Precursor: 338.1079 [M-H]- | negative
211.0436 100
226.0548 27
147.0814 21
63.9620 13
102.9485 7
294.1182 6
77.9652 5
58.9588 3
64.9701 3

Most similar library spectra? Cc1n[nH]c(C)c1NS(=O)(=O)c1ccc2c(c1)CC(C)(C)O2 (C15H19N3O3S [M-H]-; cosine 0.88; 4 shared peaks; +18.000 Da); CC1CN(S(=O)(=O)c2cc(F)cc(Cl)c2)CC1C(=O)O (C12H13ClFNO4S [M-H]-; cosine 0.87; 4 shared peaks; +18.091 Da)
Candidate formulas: C9H19ClFN9S (-1.5 ppm), C18H23Cl2NO (-1.5 ppm), C16H21NO5S (+3.3 ppm), C12H12F3N9 (-4.7 ppm); 32 CHNOPSFCl formulas within 5 ppm
Give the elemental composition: C16H21NO5S
Ring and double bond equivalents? 7
Predicted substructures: carboxylic acid, sulfonamide, benzene ring, pyrrolidine
Elucidated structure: CC1C(C(=O)O)CCN1S(=O)(=O)c1ccc2c(c1)CC(C)(C)O2
Instrument: Orbitrap ID-X
Which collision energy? 60% (normalized)
